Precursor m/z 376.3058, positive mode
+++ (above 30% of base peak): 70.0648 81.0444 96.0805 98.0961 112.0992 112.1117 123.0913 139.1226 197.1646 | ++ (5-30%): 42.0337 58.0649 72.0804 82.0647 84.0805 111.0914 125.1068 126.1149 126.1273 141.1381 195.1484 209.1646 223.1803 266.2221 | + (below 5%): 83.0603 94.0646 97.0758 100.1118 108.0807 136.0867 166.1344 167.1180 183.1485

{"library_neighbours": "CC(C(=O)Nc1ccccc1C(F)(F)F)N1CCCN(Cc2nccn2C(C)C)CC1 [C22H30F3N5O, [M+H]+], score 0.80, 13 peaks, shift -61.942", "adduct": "[M+H]+", "formula": "C21H37N5O", "groups": "amide, tertiary amine, imidazole", "smiles": "CC(C(=O)N1CCCCCC1)N1CCCN(Cc2nccn2C(C)C)CC1", "instrument": "Orbitrap ID-X", "collision_energy": "60% (normalized)"}
